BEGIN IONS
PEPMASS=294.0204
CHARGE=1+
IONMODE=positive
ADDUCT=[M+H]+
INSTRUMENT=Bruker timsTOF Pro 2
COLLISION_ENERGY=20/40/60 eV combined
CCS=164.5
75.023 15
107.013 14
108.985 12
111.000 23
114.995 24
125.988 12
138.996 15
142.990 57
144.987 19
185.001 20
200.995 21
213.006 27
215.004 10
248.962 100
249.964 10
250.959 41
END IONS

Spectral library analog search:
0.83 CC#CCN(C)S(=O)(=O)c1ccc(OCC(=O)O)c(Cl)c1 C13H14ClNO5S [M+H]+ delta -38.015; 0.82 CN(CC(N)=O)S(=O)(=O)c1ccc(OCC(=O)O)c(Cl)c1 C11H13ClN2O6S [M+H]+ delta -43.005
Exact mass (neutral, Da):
293.0125
Composition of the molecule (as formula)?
C10H12ClNO5S
What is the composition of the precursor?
C10H13ClNO5S+
Propose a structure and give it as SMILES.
CCNS(=O)(=O)c1ccc(OCC(=O)O)c(Cl)c1
State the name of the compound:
2-[2-chloro-4-(ethylsulfamoyl)phenoxy]acetic acid
